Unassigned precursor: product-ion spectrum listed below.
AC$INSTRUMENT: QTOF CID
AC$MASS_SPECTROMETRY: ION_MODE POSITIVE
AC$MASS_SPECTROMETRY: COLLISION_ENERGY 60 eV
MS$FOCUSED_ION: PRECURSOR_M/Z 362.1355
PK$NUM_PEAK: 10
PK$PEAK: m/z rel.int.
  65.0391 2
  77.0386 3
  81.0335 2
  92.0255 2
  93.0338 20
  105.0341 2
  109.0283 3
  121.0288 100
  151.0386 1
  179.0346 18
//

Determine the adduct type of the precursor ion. [M+H]+. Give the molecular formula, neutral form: C17H19N3O6. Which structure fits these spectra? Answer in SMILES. CCN1C(=O)C2CN(C(=O)c3ccc(OCC(=O)O)cc3)CCN2C1=O.
